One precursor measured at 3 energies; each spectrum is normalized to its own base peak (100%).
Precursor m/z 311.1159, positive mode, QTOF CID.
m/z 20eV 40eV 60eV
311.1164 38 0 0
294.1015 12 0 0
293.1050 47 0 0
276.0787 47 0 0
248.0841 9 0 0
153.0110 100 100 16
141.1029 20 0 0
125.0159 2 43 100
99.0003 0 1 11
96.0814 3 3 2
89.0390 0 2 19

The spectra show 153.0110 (C8H6ClO+) as the strongest signal at low energy, with 125.0159 (C7H6Cl+) taking its place at high energy.
1. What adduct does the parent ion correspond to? [M+H]+
2. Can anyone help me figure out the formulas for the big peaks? 293.1050 C15H18ClN2O2+, 276.0787 C15H15ClNO2+, 153.0110 C8H6ClO+, 141.1029 C7H13N2O+, 125.0159 C7H6Cl+, 89.0390 C7H5+
3. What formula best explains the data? C15H19ClN2O3
4. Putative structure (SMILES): Cc1c(Cl)cccc1C(=O)N1CCCC(O)(CC(N)=O)C1
5. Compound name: 2-[1-(3-chloro-2-methylbenzoyl)-3-hydroxypiperidin-3-yl]acetamide
